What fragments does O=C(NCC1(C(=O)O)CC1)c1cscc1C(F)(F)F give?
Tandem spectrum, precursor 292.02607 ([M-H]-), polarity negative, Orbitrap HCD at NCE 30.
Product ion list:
mz:41.99808 ab:65
mz:140.03476 ab:34
mz:150.98290 ab:100
mz:193.98854 ab:5
mz:292.02544 ab:67
